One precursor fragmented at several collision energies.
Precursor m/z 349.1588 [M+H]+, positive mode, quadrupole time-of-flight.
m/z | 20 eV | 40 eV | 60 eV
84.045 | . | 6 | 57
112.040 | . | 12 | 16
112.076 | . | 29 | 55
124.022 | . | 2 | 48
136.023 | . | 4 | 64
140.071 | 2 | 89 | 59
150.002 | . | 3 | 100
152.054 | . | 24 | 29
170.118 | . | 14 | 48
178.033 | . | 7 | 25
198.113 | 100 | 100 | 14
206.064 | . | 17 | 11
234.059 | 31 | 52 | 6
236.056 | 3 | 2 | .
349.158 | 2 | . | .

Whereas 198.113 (C10H16NO3+) is the most intense fragment under gentle conditions, 150.002 (C7H4NOS+) prevails under harsh ones.
fragments: 234.059 C12H12NO2S+, 206.064 C11H12NOS+, 198.113 C10H16NO3+, 178.033 C9H8NOS+, 170.118 C9H16NO2+, 152.054 C8H10NS+, 150.002 C7H4NOS+, 140.071 C7H10NO2+
formula: C18H24N2O3S
smiles: c1ccc2c(c1)N(C(=O)CCC(=O)N1CC(C)OCC1C)CCS2
